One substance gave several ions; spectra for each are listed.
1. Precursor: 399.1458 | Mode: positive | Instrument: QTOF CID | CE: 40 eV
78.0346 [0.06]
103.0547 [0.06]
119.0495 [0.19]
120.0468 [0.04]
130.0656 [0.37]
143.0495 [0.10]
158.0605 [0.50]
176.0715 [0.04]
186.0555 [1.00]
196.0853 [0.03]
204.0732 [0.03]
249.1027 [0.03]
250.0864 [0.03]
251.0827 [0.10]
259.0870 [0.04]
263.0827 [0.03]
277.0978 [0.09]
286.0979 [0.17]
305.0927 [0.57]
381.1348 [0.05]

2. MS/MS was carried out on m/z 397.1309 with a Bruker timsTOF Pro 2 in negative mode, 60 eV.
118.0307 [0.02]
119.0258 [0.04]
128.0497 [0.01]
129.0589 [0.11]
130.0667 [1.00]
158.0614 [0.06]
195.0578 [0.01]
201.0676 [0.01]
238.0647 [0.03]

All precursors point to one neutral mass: 398.1385 from 399.1458 as [M+H]+; 398.1382 from 397.1309 as [M-H]-.
{"formula": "C23H18N4O3", "fragments": "from the [M+H]+ precursor, 305.0927 C18H13N2O3+; 186.0555 C11H8NO2+; 158.0605 C10H8NO+; 143.0495 C10H7O+; 130.0656 C9H8N+", "smiles": "Cc1ccc(-c2ocnc2C(=O)Nc2cccc(C(=O)Nc3ccccn3)c2)cc1"}
